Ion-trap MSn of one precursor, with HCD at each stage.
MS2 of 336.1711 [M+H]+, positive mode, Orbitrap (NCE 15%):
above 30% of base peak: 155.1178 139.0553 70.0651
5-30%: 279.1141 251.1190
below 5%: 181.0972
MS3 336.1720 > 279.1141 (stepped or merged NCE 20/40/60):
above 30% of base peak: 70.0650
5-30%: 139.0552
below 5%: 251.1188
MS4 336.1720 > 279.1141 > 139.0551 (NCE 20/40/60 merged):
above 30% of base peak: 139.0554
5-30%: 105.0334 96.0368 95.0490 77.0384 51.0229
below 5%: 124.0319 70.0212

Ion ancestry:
C17H23FN3O3+ -(C3H7N)-> C14H16FN2O3+ -(C6H8N2O2)-> C8H8FO+
Question: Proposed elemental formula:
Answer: C17H22FN3O3
Question: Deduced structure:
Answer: COc1ccc(CNC(=O)N2CCCC2C(=O)NC2CC2)cc1F
